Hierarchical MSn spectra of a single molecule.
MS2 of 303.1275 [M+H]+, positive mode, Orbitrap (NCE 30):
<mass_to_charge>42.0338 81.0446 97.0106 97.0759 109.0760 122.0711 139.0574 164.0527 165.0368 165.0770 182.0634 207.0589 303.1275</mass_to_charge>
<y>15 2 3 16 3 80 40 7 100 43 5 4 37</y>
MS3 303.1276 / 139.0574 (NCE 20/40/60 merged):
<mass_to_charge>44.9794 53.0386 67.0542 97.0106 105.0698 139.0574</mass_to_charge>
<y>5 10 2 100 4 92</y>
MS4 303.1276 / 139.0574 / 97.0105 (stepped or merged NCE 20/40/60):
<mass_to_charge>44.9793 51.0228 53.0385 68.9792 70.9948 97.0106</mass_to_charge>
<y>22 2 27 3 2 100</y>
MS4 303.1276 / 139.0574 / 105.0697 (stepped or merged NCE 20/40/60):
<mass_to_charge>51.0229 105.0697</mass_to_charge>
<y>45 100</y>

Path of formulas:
C15H19N4OS+, minus C7H8N4O gives C8H11S+, minus C3H6 gives C5H5S+
C15H19N4OS+, minus C7H8N4O gives C8H11S+, minus H2S gives C8H9+
1. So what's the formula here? C15H18N4OS
2. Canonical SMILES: Cc1nn(C)cc1C=NNC(=O)c1csc2c1CCCC2
